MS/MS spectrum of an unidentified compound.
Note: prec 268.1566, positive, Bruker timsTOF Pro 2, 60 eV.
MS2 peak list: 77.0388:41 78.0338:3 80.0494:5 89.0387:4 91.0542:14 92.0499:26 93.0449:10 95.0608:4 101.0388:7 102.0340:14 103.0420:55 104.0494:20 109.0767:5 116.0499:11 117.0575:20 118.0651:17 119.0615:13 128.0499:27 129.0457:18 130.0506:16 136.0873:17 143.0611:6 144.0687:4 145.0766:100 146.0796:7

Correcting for [M+H]+, the parent compound comes out at 268.1566 - 1.0073 = 267.1493 Da.
13 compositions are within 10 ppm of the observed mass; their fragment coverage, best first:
C15H17N5 +3.5 ppm, 95%
C12H18FN5O -0.8 ppm, 84%
C12H21N5S -9.1 ppm, 84%
C14H22ClN3 -3.4 ppm, 55%
C14H21NO4 +8.5 ppm, 48%
Preferred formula C15H17N5 -- +3.5 ppm, RDBE 10, strongest fragment support.
Going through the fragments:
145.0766 C9H9N2+, loss of C6H9N3
136.0873 C7H10N3+, loss of C8H8N2
129.0457 C8H5N2+, loss of C7H13N3
128.0499 C9H6N+, loss of C6H12N4
119.0615 C7H7N2+, loss of C8H11N3
116.0499 C8H6N+, loss of C7H12N4
102.0340 C7H4N+, loss of C8H14N4
93.0449 C5H5N2+, loss of C10H13N3
77.0388 C6H5+, loss of C9H13N5; phenyl
The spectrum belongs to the C15H17N5 compound Cc1ccnc(N(C)Cc2nc3ccccc3n2C)n1.
